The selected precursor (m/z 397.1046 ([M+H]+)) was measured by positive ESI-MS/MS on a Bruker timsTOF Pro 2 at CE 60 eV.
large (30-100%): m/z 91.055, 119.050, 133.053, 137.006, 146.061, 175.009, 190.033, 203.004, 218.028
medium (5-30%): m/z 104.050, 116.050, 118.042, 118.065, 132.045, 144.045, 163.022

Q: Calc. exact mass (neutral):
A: 396.0966
Q: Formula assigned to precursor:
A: C21H21N2O2S2+
Q: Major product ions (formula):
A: 218.028 C11H8NO2S+; 190.033 C10H8NOS+; 175.009 C9H5NOS+
Q: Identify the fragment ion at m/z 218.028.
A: C11H8NO2S+
Q: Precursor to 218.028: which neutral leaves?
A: C10H13NS
Q: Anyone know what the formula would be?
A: C21H20N2O2S2
Q: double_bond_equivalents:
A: 13
Q: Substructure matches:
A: amide, methoxy, thioether, benzene ring, thiazole
Q: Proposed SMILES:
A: COc1ccccc1-c1nc(C(=O)N2CC(C)CSc3ccccc32)cs1
